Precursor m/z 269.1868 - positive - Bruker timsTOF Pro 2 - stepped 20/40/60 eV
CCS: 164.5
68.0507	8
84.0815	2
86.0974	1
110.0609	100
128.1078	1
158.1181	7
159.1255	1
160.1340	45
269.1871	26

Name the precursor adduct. [M+H]+. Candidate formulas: C11H25FN2O4 (-1.2 ppm), C14H24N2O3 (+3.1 ppm), C12H21FN6 (-6.2 ppm), C14H24F4 (-7.0 ppm), C7H21FN8O2 (+8.8 ppm); 10 CHNOPSFCl formulas within 10 ppm. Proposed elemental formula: C14H24N2O3. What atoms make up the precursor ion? C14H25N2O3+. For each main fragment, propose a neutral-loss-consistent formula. 160.1340 C8H18NO2+, 110.0609 C6H8NO+, 68.0507 C4H6N+. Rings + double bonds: 4. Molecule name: 4-[(3,5-dimethyl-1,2-oxazol-4-yl)methyl]-6-(methoxymethyl)-2,2-dimethylmorpholine. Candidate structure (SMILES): COCC1CN(Cc2c(C)noc2C)CC(C)(C)O1.
